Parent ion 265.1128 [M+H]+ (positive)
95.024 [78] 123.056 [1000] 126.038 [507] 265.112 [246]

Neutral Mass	264.1045
Candidate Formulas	C6H15F3N4O4 (+3.7 ppm), C12H16N4OS (+3.9 ppm), C11H20O5S (+9.0 ppm); 21 CHNOPSFCl formulas within 10 ppm
Formula	C12H16N4OS
Precursor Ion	C12H17N4OS+
Smiles	CCn1cc(C(=O)NCc2nc(C)c(C)s2)cn1
Name	N-[(4,5-dimethyl-1,3-thiazol-2-yl)methyl]-1-ethyl-1H-pyrazole-4-carboxamide
Instrument	Bruker timsTOF Pro 2
Collision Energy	20 eV
